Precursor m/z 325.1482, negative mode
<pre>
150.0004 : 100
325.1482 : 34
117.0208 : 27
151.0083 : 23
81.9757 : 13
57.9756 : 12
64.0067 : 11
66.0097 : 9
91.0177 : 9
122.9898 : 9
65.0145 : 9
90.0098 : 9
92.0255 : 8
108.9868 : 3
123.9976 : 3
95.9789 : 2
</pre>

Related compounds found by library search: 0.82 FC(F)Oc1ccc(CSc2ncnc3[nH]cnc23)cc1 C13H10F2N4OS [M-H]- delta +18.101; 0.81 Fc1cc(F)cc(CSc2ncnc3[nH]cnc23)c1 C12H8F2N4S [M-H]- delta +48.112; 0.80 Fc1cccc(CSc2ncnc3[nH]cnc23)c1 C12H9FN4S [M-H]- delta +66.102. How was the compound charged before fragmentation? [M-H]-. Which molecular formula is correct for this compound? C18H22N4S. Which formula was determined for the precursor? C18H21N4S-. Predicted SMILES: CC(C)(C)c1cc(C)c(CSc2ncnc3nc[nH]c23)c(C)c1. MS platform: Orbitrap ID-X, MSn scans merged into one pseudo-MS2. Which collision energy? NCE 20/40/45/60 merged.
